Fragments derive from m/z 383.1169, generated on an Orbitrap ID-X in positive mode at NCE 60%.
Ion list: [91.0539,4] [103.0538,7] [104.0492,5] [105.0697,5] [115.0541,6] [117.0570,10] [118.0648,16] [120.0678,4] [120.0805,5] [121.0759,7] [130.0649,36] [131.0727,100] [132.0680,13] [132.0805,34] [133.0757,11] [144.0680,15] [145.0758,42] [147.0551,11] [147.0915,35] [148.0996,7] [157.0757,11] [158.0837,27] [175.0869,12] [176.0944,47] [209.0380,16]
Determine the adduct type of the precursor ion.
[M+H]+
Formula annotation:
C19H18N4O3S
Give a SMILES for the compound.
c1ccccc1-n1cc(S(=O)(=O)Nc2ccc3c(c2)CCCC(=O)N3)cn1
